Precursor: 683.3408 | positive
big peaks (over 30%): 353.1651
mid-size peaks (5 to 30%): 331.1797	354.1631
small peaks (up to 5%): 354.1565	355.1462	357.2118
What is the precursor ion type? [2M+Na]+. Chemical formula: C19H23FN2O2. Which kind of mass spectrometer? Bruker timsTOF Pro 2. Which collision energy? 20 eV.
